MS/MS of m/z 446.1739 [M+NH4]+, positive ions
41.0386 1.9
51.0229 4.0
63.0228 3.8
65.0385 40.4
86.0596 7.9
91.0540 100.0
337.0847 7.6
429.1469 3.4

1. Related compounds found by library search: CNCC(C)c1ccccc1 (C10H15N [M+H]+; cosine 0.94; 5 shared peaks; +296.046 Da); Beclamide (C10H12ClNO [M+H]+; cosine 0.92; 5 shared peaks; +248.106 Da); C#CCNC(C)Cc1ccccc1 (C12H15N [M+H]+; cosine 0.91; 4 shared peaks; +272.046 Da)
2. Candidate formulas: C22H24N2O5S (-1.2 ppm), C13H23F6N4O3P (-2.6 ppm), C10H28Cl2FN8O3P (+4.1 ppm); 115 CHNOPSFCl formulas within 5 ppm
3. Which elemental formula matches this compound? C22H24N2O5S
4. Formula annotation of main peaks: 429.1469 C22H25N2O5S+; 337.0847 C15H17N2O5S+; 91.0540 C7H7+; 86.0596 C4H8NO+; 51.0229 C4H3+
5. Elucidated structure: CCN1C(C(=O)N2CCOCC2)=C(OCc2ccccc2)c2ccccc2S1(=O)=O
6. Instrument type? Orbitrap ID-X, MSn scans merged into one pseudo-MS2
7. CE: merged NCE 20/30/40/60
